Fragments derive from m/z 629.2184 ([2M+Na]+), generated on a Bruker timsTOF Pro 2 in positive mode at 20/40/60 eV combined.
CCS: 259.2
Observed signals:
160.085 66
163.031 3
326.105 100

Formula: C14H17N5OS
Fragments: 326.105 C14H17N5NaOS+; 160.085 C7H11N3Na+
Smiles: Cc1cnc(CCNC(=O)Nc2nc3c(s2)CCC3)nc1
